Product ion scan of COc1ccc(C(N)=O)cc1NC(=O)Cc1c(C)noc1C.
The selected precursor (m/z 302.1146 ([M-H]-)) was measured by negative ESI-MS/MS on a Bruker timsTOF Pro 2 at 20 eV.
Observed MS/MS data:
m/z|Rel. Int.|ion
302.1151|1000|C15H16N3O4-
270.0888|117|C14H12N3O3-
261.0883|45|
229.0619|142|
201.0666|132|
191.0469|229|C9H7N2O3-
177.0306|245|C8H5N2O3-
165.0668|47|C8H9N2O2-
161.0360|99|C8H5N2O2-
150.0439|71|C7H6N2O2-
136.0400|56|C7H6NO2-
110.0617|182|C6H8NO-
